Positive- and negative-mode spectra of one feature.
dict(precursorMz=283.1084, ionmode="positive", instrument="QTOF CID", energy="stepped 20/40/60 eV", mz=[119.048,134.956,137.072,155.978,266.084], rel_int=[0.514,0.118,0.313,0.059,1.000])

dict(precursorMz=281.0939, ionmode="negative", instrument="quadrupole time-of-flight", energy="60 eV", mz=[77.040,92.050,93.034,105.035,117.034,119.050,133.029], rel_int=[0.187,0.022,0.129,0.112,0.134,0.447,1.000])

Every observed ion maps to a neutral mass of 282.1011 from 283.1084 as [M+H]+, 282.1012 from 281.0939 as [M-H]-.
- Proposed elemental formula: C16H14N2O3
- Give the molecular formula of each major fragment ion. from the [M+H]+ precursor, 137.072 C7H9N2O+, 119.048 C8H7O+
- Annotated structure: NC(=O)c1cccc(NC(=O)C2COc3ccccc32)c1
